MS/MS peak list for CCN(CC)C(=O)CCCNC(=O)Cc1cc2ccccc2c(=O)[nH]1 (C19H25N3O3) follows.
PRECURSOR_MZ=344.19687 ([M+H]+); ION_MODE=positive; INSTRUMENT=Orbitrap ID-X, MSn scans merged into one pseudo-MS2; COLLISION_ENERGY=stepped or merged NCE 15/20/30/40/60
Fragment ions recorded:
> 44.01311 21 CH2NO+
> 72.04430 29 C3H6NO+
> 100.07560 19 C5H10NO+
> 103.05418 44
> 131.04914 32
> 142.12259 100 C8H16NO+
> 158.06000 39 C10H8NO+
> 186.05504 46 C11H8NO2+
